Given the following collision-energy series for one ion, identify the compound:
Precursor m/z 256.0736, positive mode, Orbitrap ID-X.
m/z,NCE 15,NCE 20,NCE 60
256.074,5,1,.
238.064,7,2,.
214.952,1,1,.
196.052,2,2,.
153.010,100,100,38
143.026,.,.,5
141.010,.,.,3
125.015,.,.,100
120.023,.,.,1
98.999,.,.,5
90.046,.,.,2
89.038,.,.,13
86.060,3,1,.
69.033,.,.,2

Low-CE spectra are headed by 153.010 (C8H6ClO+); high-CE spectra are headed by 125.015 (C7H6Cl+).
{"adduct": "[M+H]+", "fragments": "153.010 C8H6ClO+, 125.015 C7H6Cl+, 89.038 C7H5+", "formula": "C12H14ClNO3", "smiles": "Cc1cc(Cl)ccc1C(=O)NC(C)CC(=O)O"}
